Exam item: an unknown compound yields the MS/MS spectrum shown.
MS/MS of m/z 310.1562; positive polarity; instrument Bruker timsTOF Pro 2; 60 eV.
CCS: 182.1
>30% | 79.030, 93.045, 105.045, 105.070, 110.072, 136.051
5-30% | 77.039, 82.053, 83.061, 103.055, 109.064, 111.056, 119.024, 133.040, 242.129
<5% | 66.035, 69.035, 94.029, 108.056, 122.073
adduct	[M+H]+
formula	C18H19N3O2
smiles	Cc1ccccc1CC(=O)Nc1ccc(NC(=O)C2CC2)nc1
